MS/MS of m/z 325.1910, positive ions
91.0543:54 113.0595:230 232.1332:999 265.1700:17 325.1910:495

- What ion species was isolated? [M+H]+
- State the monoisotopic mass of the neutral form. 324.1838
- Give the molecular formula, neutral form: C20H24N2O2
- Precursor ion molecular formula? C20H25N2O2+
- MS2 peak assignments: 232.1332 C14H18NO2+; 113.0595 C6H9O2+; 91.0543 C7H7+
- Is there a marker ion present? 91.0543 = benzyl/tropylium
- functional_groups: ester, methoxy, tertiary amine, aniline nitrogen, benzene ring, piperidine
- Molecular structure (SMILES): COC(=O)C1(Nc2ccccc2)CCN(Cc2ccccc2)CC1
- MS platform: Orbitrap ID-X
- Collision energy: NCE 20
